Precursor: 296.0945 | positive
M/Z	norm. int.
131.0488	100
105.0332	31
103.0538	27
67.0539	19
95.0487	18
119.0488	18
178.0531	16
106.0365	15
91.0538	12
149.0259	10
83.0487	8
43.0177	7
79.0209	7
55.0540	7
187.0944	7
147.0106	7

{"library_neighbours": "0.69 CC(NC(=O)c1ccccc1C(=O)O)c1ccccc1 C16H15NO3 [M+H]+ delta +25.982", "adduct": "[M+H-H2O]+", "neutral_mass": "313.0984", "formula": "C14H19NO5S", "fragments": "131.0488 C9H7O+, 105.0332 C7H5O+, 103.0538 C8H7+", "diagnostic_ions": "105.0332 = benzoyl; 91.0538 = benzyl/tropylium", "smiles": "O=C(O)c1ccc(CCNS(=O)(=O)CC2CCCO2)cc1", "instrument": "Orbitrap ID-X", "collision_energy": "stepped or merged NCE 20/30/60"}
